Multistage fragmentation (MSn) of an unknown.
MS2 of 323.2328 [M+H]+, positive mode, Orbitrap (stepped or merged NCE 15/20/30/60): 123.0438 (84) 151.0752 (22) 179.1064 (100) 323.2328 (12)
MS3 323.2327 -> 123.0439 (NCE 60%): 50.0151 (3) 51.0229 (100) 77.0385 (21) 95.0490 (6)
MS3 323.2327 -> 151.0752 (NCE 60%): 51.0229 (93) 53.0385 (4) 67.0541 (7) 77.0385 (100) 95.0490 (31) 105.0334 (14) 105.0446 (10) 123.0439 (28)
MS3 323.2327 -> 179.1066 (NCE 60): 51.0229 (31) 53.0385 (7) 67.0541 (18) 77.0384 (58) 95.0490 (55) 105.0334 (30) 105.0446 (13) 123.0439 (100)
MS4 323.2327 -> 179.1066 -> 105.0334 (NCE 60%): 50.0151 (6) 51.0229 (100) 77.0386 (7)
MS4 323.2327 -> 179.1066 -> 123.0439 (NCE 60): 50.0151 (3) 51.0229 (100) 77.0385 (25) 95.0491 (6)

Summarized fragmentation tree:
C18H31N2O3+ -(C9H20N2O)-> C9H11O2+
C18H31N2O3+ -(C7H16N2O)-> C11H15O2+ -(C4H10O)-> C7H5O+
C18H31N2O3+ -(C7H16N2O)-> C11H15O2+ -(C4H8)-> C7H7O2+
1. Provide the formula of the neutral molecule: C18H30N2O3
2. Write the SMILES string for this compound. CCOc1ccc(CNCCCN2CCOCC2)cc1OCC
3. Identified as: N-(3,4-diethoxybenzyl)-N-[3-(4-morpholinyl)propyl]amine
